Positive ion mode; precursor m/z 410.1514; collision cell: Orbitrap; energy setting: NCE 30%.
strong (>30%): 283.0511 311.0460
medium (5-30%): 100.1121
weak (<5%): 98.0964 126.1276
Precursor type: [M+H]+. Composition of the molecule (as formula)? C20H22F3N3OS. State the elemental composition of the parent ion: C20H23F3N3OS+. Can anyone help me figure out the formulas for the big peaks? 311.0460 C14H10F3N2OS+, 283.0511 C13H10F3N2S+, 100.1121 C6H14N+. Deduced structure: CC1CCCN(C(=O)C(C)Sc2nc(-c3ccccc3)cc(C(F)(F)F)n2)C1. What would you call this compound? 1-(3-methylpiperidin-1-yl)-2-{[4-phenyl-6-(trifluoromethyl)pyrimidin-2-yl]sulfanyl}propan-1-one.
